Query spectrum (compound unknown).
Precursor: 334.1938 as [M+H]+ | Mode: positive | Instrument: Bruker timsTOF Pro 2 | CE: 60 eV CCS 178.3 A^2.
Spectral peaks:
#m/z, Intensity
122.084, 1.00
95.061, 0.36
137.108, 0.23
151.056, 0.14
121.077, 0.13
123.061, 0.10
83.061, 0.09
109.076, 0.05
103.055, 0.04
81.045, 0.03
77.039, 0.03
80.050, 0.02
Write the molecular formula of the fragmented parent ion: C18H25FN3O2+
Note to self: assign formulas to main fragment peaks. 151.056 C9H8FO+; 137.108 C8H13N2+; 122.084 C7H10N2+; 121.077 C7H9N2+; 95.061 C5H7N2+
Identify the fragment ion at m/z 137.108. C8H13N2+
What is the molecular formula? C18H24FN3O2
Please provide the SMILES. CC(C)(C)c1n[nH]cc1CNCCc1cc(F)cc2c1OCOC2
